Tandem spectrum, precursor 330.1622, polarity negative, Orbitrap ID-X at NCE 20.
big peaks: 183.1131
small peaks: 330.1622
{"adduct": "[M-H]-", "fragments": "183.1131 C9H15N2O2-", "formula": "C15H23F2N3O3", "groups": "amide, urea, pyrrolidine", "smiles": "C1N(C(=O)NC2CCC(F)(F)C2)CC2COCCC12C(=O)NC", "name": "rac-(3aR,7aR)-N2-(3,3-difluorocyclopentyl)-N7a-methyl-octahydropyrano[3,4-c]pyrrole-2,7a-dicarboxamide"}
